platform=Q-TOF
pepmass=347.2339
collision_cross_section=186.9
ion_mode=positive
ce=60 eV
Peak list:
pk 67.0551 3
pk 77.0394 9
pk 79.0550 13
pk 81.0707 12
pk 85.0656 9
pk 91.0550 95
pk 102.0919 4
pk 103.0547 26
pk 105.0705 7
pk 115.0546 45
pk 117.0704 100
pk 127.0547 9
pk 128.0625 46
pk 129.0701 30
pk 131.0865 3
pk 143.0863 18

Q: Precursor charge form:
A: [M+H]+
Q: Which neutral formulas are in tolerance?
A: C20H30N2O3 (+2.8 ppm), C18H32F2N2S (+3.5 ppm), C14H31N6O2P (+5.8 ppm), C15H30F4N2O2 (+6.6 ppm), C17H34N2O3S (-6.9 ppm); 20 CHNOPSFCl formulas within 10 ppm
Q: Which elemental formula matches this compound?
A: C20H30N2O3
Q: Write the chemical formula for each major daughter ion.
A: 143.0863 C11H11+, 129.0701 C10H9+, 128.0625 C10H8+, 117.0704 C9H9+, 115.0546 C9H7+, 103.0547 C8H7+, 91.0550 C7H7+, 79.0550 C6H7+
Q: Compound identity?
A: 1-{[1-(hydroxymethyl)cyclohexyl](phenyl)methyl}-3-(oxan-4-yl)urea
Q: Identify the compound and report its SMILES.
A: C1CCCC(CO)(C(NC(=O)NC2CCOCC2)c2ccccc2)C1
